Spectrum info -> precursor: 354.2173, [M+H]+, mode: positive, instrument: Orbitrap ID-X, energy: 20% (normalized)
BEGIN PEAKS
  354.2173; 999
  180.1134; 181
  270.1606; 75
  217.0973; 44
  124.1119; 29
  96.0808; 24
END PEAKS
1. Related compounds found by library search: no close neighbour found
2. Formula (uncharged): C21H27N3O2
3. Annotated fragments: 270.1606 C16H20N3O+, 217.0973 C12H13N2O2+
4. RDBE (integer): 10
5. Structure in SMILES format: COc1cc2nccc(N3CC(N4CC5CCCC5C4)C3)c2cc1OC
6. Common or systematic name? 6,7-dimethoxy-4-(3-{octahydrocyclopenta[c]pyrrol-2-yl}azetidin-1-yl)quinoline
